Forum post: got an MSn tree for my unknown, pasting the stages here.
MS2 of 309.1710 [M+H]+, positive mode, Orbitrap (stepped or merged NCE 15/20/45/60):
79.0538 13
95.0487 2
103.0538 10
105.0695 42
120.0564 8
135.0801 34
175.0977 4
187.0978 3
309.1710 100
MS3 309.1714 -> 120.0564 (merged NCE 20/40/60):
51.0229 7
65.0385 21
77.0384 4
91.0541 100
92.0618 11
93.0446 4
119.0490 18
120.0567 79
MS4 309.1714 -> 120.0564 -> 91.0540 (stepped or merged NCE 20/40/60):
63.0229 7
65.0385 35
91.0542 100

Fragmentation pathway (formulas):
C18H21N4O+ -(C12H15NO)-> C6H6N3+
Q: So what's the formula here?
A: C18H20N4O
Q: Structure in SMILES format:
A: COc1cccc(CCNc2nccn3nc(C4CC4)cc23)c1
Q: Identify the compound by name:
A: 2-cyclopropyl-N-[2-(3-methoxyphenyl)ethyl]pyrazolo[1,5-a]pyrazin-4-amine
